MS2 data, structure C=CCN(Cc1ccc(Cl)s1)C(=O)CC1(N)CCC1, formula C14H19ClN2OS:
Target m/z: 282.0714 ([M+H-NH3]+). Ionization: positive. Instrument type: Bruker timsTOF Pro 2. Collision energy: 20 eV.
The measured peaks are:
{"peaks": [[81.0707, 9, "C6H9+"], [91.0538, 8], [130.9719, 100, "C5H4ClS+"], [164.1066, 9, "C10H14NO+"], [282.0730, 12, "C14H17ClNOS+"]]}
Ion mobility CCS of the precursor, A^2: 161.6
